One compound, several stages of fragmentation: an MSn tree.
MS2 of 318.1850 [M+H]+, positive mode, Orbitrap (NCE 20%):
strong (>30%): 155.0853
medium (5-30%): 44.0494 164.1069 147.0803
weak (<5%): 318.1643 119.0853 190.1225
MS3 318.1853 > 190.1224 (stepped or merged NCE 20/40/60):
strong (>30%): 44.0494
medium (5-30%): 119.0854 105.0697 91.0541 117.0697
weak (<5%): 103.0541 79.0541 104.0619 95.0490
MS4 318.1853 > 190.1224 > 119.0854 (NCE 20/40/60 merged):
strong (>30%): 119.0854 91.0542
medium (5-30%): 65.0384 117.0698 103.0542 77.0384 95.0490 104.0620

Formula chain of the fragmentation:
C22H24NO+ -(C10H8)-> C12H16NO+ -(C3H5NO)-> C9H11+
formula: C22H23NO
smiles: Cc1cccc(CCC(=O)NC(C)c2cccc3ccccc23)c1
name: (R)-N-(1-(naphthalen-1-yl)ethyl)-3-(m-tolyl)propanamide
